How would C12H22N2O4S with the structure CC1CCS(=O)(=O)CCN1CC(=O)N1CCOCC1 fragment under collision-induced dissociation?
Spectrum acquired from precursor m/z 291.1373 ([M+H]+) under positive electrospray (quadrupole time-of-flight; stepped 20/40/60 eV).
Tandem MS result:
masses = { 104.0169, 122.0276, 176.0748, 291.1382 };
heights = { 8, 10, 100, 39 };
ion = ["C3H6NOS+", "C3H8NO2S+", "C7H14NO2S+", "C12H23N2O4S+"]
Ion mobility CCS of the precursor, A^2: 168.1
